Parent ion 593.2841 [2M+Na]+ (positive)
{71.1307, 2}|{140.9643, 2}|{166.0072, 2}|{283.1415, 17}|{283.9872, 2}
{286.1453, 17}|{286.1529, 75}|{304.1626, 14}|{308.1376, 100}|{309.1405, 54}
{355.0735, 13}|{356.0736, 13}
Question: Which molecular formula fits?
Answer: C16H19N3O2
Question: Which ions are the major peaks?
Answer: 308.1376 C16H19N3NaO2+
Question: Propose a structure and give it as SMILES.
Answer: CCc1ccccc1-c1noc(C2CC(=O)N(CC)C2)n1
Question: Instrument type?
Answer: Bruker timsTOF Pro 2
Question: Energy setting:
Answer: stepped 20/40/60 eV
Question: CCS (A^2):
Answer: 288.4
